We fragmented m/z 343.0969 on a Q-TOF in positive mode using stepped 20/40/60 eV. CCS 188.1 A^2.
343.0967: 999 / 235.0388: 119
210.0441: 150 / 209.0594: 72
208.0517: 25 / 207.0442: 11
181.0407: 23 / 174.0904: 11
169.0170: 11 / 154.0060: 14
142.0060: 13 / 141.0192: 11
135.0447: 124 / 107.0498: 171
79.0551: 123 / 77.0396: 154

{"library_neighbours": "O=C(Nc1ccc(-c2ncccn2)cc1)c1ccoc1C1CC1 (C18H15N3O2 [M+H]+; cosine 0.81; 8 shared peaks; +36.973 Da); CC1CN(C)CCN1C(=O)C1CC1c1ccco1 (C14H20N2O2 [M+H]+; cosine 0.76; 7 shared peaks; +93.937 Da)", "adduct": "[M+H]+", "formula": "C17H15ClN4O2", "fragments": "135.0447 C8H7O2+, 107.0498 C7H7O+, 77.0396 C6H5+", "smiles": "Cc1nc(-c2ccc(NC(=O)c3ccoc3C3CC3)cc2Cl)n[nH]1"}
